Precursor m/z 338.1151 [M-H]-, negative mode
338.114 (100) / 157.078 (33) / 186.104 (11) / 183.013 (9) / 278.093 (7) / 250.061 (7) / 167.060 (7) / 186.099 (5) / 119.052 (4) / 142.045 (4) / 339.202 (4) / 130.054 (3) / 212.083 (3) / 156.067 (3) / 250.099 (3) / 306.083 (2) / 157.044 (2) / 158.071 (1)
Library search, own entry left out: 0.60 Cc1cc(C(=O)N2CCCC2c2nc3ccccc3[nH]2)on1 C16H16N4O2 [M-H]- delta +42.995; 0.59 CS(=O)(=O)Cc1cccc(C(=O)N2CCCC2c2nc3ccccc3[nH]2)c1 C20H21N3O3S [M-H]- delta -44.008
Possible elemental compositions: C18H17N3O4 (+1.4 ppm), C16H22FN3S2 (-4.5 ppm), C13H26ClN3OS2 (+5.3 ppm), C10H22Cl2F3N5 (+5.7 ppm), C15H27ClFNS2 (-9.9 ppm); 62 CHNOPSFCl formulas within 10 ppm
Which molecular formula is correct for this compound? C18H17N3O4
What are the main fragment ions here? 278.093 C16H12N3O2-, 250.061 C14H8N3O2-, 212.083 C12H10N3O-, 186.104 C11H12N3-, 157.078 C10H9N2-, 130.054 C8H6N2-
Output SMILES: COC(=O)c1coc(C(=O)N2CCCC2c2nc3ccccc3[nH]2)c1
Instrument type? Bruker timsTOF Pro 2
Energy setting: stepped 20/40/60 eV
Collision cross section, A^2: 189.7
